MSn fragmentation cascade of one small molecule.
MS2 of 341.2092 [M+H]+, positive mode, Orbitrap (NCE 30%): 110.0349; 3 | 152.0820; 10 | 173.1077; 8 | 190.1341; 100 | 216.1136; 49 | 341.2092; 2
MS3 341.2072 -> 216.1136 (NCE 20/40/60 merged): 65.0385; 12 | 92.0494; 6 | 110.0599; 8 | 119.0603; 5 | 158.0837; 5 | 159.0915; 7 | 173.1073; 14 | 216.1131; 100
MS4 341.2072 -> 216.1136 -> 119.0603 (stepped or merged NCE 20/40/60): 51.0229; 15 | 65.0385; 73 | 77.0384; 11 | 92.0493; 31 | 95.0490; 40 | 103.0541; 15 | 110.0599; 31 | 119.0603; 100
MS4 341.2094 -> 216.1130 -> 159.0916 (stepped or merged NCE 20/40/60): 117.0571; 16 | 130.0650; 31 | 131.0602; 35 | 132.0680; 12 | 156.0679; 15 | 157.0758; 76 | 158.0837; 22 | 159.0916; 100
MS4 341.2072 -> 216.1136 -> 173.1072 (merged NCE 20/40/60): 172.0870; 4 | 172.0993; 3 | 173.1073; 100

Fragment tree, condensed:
C18H25N6O+ -(C6H11N3)-> C12H14N3O+ -(C5H7NO)-> C7H7N2+
C18H25N6O+ -(C6H11N3)-> C12H14N3O+ -(C2H3NO)-> C10H11N2+
C18H25N6O+ -(C6H11N3)-> C12H14N3O+ -(CHNO)-> C11H13N2+
{"formula": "C18H24N6O", "smiles": "CC(C)n1cc(NC(=O)N2Cc3ncccc3N3CCCC3C2)cn1"}
